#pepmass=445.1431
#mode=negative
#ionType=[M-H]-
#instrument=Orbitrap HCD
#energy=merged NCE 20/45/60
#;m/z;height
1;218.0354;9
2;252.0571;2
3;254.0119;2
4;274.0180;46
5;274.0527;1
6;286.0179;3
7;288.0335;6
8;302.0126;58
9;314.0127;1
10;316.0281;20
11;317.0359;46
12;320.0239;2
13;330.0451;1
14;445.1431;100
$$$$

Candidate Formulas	C14H29F2N6O2PS2 (+1.0 ppm), C14H27F5N2O6S (-1.4 ppm), C17H20FN10O2P (+2.6 ppm), C22H24ClFN4O3 (-3.9 ppm), C26H26N2OS2 (+3.9 ppm); 128 CHNOPSFCl formulas within 5 ppm
Formula	C22H24ClFN4O3
Class	Diazanaphthalenes / Benzodiazines
Smiles	COc1cc2ncnc(Nc3ccc(F)c(Cl)c3)c2cc1OCCCN1CCOCC1
Name	Gefitinib
